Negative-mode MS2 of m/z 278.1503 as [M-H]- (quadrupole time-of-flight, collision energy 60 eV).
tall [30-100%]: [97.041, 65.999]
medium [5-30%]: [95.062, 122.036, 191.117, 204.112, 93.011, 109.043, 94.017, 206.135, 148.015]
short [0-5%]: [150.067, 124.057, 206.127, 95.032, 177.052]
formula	C14H21N3O3
fragments	204.112 C11H14N3O-; 191.117 C11H15N2O-; 148.015 C6H2N3O2-; 122.036 C5H4N3O-; 97.041 C4H5N2O-; 95.062 C5H7N2-; 94.017 C4H2N2O-; 65.999 C3NO-
smiles	CCn1cc(C(=O)N(CC(=O)O)C2CCCCC2)cn1
